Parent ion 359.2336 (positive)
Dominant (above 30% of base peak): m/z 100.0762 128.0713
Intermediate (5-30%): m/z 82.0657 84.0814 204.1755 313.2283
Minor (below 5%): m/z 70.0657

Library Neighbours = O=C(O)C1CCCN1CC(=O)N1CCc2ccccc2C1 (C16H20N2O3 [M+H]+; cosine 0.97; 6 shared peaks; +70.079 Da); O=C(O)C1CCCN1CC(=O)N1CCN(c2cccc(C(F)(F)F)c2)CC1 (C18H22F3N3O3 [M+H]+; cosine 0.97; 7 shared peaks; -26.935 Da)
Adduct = [M+H]+
Candidate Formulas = C12H32FN6O3P (+1.6 ppm), C21H30N2O3 (+1.9 ppm), C11H31FN8O2S (-3.2 ppm), C15H32F2N2O5 (-4.5 ppm), C21H30F4 (-5.7 ppm); 29 CHNOPSFCl formulas within 10 ppm
Formula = C21H30N2O3
Fragments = 313.2283 C20H29N2O+, 204.1755 C14H22N+, 128.0713 C6H10NO2+, 100.0762 C5H10NO+, 82.0657 C5H8N+
Diagnostic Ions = 84.0814 = tetrahydropyridinium (piperidine type), 70.0657 = pyrrolinium (proline/pyrrolidine immonium)
Name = (2R)-1-(2-{4-[2-(4-methylphenyl)ethyl]piperidin-1-yl}-2-oxoethyl)pyrrolidine-2-carboxylic acid
Smiles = Cc1ccc(CCC2CCN(C(=O)CN3CCCC3C(=O)O)CC2)cc1
Instrument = Bruker timsTOF Pro 2
Collision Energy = 40 eV
Ccs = 200.1
